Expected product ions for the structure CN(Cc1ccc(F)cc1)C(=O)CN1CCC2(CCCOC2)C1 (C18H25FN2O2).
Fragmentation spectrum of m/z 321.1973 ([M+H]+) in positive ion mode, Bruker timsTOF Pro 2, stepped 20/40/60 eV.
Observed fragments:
83.0867 5 C6H11+
91.0553 2
93.0709 5
109.0458 5 C7H6F+
111.0812 49 C7H11O+
154.1233 95 C9H16NO+
211.1450 2 C11H19N2O2+
321.1981 100 C18H26FN2O2+
Collision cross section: 180.9
